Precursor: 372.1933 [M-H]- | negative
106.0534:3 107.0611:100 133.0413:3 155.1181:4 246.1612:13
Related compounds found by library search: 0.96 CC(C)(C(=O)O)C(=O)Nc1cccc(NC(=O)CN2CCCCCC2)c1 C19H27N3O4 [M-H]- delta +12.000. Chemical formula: C20H27N3O4. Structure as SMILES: O=C(O)C1(C(=O)Nc2cccc(NC(=O)CN3CCCCCC3)c2)CCC1. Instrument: Bruker timsTOF Pro 2. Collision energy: 60 eV. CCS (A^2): 214.7.
